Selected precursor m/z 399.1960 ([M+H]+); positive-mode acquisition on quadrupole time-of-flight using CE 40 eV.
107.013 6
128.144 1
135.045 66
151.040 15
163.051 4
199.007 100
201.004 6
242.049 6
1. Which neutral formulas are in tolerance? C21H32Cl2N2O (-1.1 ppm), C19H30N2O5S (+3.0 ppm), C18H31N4O2PS (-4.5 ppm), C12H27FN8O4S (+6.8 ppm); 93 CHNOPSFCl formulas within 10 ppm
2. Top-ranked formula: C19H30N2O5S
3. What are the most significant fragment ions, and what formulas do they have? 242.049 C10H12NO4S+, 199.007 C8H7O4S+, 135.045 C8H7O2+, 107.013 C6H3O2+
4. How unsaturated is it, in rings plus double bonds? 6
5. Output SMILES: CC(C)CN(CC(C)C)C(=O)CN(C)S(=O)(=O)c1ccc2c(c1)OCCO2
